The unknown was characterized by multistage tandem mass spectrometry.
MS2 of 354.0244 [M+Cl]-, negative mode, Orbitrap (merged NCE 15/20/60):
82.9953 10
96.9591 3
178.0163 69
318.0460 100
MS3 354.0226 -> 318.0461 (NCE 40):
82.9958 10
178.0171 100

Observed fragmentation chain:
C15H14Cl2N3OS- -(ClH)-> C15H13ClN3OS-
Question: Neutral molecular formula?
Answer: C15H14ClN3OS
Question: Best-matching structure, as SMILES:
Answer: c12cc(Cl)ccc1ncnc2NCCC(O)c1ccsc1
